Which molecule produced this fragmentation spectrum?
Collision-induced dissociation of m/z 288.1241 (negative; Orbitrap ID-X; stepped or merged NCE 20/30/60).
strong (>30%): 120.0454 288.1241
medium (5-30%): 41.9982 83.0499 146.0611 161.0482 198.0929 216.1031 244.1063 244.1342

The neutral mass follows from [M-H]- as 288.1241 + 1.0073 = 289.1314 Da.
Candidates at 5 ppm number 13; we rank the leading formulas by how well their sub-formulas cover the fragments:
C16H19NO4 -0.1 ppm, 96%
C10H20N5O3P +3.5 ppm, 85%
C9H19N7O2S -2.5 ppm, 80%
Best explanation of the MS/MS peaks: C16H19NO4 (-0.1 ppm, RDBE 8).
Can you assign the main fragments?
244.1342 C15H18NO2-, loss of carbon dioxide (CO2)
198.0929 C13H12NO-, loss of C3H6O3
161.0482 C9H7NO2-, loss of C7H11O2
146.0611 C9H8NO-, loss of C7H10O3
120.0454 C7H6NO-, loss of C9H12O3
83.0499 C5H7O-, loss of C11H11NO3
41.9982 CNO-, loss of C15H18O3; cyanate
Substructure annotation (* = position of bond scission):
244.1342 *c1cccc(C(=O)NC2CC23CC(OCC)C3)c1
198.0929 *c1cccc(C(=O)NC2CC23CC(*)C3)c1
120.0454 *NC(=O)c1cccc(*)c1
Structure: CCOC1CC2(C1)CC2NC(=O)c1cccc(C(=O)O)c1 (C16H19NO4).
